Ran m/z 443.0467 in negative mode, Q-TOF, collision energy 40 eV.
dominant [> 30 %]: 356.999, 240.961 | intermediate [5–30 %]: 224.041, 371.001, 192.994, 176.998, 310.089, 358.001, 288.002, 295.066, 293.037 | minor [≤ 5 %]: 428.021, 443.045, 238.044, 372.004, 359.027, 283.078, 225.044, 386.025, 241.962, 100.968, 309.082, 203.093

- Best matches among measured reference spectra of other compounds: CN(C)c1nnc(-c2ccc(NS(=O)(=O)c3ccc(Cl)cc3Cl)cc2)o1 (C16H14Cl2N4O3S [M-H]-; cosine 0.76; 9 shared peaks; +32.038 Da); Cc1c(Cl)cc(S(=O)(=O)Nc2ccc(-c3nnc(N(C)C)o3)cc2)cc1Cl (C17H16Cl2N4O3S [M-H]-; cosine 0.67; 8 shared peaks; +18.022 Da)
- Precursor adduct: [M-H]-
- Calc. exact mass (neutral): 444.0538
- Give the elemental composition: C17H15F3N4O3S2
- Fragment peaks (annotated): 428.021 C16H11F3N4O3S2-, 295.066 C15H11N4OS-, 240.961 C7H4F3O2S2-, 176.998 C7H4F3S-
- Putative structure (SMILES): O=S(=O)(Nc1ccc(-c2nnc(N(C)C)o2)cc1)c1ccc(SC(F)(F)F)cc1
